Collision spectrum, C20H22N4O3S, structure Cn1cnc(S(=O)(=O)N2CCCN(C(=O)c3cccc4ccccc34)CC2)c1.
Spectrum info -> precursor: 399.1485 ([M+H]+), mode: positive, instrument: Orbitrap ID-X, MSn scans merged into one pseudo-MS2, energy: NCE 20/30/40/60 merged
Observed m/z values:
m/z 77.038 / 100% C6H5+; 145.065 / 87%; 127.054 / 81% C10H7+; 51.023 / 63% C4H3+; 155.060 / 61%; 155.049 / 60% C11H7O+; 95.049 / 48% C6H7O+; 126.046 / 42% C10H6+.
